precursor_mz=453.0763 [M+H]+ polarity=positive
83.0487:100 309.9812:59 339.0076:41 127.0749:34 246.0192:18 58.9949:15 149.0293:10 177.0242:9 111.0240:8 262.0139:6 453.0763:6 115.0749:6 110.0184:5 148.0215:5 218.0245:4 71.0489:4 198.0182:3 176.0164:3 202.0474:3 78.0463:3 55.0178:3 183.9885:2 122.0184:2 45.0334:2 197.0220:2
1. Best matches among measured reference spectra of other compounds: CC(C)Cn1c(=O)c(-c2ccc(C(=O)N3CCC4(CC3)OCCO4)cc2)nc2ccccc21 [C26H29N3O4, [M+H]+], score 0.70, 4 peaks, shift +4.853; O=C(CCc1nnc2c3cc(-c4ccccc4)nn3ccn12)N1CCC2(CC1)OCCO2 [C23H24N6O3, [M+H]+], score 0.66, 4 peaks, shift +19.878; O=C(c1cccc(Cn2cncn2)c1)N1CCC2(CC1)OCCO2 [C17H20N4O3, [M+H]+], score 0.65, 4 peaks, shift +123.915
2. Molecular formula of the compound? C17H19F3N2O5S2
3. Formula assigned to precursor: C17H20F3N2O5S2+
4. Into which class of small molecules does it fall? Organoheterocyclic compounds / Azaspirodecane derivatives
5. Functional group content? sulfonamide, piperidine, thiophene, trifluoromethyl
6. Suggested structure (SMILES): Cc1sc(C)c(S(=O)(=O)N2CCC3(CC2)OCCO3)c1-c1cc(C(F)(F)F)on1
7. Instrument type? Orbitrap ID-X, MSn scans merged into one pseudo-MS2
8. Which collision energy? NCE 20/30/40/60 merged
